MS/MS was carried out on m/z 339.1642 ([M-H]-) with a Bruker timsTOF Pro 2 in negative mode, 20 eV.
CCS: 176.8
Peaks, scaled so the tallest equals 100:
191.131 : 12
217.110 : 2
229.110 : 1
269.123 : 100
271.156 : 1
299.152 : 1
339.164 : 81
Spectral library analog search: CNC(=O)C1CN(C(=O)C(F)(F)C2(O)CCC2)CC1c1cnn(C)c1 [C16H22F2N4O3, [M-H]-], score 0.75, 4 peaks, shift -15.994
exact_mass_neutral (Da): 340.1711
Formula: C16H22F2N4O2
What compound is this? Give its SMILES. O=C(N1CCCC(c2n[nH]c(C3CC3)n2)C1)C(F)(F)C1(O)CCC1
